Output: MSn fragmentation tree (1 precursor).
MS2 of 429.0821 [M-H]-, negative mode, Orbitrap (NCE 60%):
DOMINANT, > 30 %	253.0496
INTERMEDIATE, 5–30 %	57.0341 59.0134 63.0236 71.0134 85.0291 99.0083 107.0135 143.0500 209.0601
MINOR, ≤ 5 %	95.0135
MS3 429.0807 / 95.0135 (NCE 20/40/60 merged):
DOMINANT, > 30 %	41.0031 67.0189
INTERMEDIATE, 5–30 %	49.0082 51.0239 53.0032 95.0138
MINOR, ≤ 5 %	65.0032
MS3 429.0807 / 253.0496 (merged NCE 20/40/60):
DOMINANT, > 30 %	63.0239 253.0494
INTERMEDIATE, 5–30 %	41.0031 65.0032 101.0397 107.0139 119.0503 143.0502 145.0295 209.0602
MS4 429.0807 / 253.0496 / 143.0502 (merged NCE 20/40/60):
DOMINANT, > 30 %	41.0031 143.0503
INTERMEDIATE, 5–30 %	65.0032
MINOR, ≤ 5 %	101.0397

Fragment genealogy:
C21H17O10-, minus C16H14O8 gives C5H3O2-
C21H17O10-, minus C6H8O6 gives C15H9O4-
1. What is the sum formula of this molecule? C21H18O10
2. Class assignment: Flavonoids / Flavonoid glycosides
3. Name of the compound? Chrysin 7-glucuronide
4. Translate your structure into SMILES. O=C(O)C1OC(Oc2cc(O)c3c(=O)cc(-c4ccccc4)oc3c2)C(O)C(O)C1O
5. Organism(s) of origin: Scutellaria comosa, Scutellaria schachristanica, Scutellaria scandens, among others
